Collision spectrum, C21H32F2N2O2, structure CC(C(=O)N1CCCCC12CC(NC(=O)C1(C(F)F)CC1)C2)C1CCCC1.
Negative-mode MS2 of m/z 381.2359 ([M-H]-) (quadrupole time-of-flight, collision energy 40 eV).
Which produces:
mz 94.0296, i 13, ann C5H4NO-
mz 94.0329, i 27
mz 114.0364, i 73, ann C5H5FNO-
mz 134.0406, i 22
mz 134.0438, i 12
mz 140.1083, i 100, ann C8H14NO-
mz 148.0769, i 5, ann C9H10NO-
mz 188.1085, i 9, ann C12H14NO-
mz 240.1192, i 7
mz 257.1472, i 46, ann C13H19F2N2O-
mz 381.2321, i 40, ann C21H31F2N2O2-
Ion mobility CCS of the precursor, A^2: 198.8
